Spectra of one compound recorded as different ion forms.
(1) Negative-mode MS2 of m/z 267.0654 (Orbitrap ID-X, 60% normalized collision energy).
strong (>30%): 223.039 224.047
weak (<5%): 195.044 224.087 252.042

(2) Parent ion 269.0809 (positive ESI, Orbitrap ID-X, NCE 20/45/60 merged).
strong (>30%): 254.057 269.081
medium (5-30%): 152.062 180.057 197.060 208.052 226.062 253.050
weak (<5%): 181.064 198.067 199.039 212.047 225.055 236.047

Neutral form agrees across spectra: 268.0727 from 267.0654 as [M-H]-; 268.0736 from 269.0809 as [M+H]+.
{"formula": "C16H12O4", "fragments": "from the [M-H]- precursor, 223.039 C14H7O3-", "class": "Benzenoids > Anthracenes", "smiles": "COc1c(C)c(O)cc2c1C(=O)c1ccccc1C2=O", "name": "Rubiadin 1-methyl ether"}
